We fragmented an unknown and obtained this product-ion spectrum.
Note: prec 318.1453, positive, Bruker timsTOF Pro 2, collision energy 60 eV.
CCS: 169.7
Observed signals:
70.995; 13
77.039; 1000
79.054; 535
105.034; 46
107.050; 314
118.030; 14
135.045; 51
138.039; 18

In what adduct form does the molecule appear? [M+H]+. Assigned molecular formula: C16H19N3O4. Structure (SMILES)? Cn1cc(OC2COCC2NC(=O)c2ccoc2C2CC2)cn1.
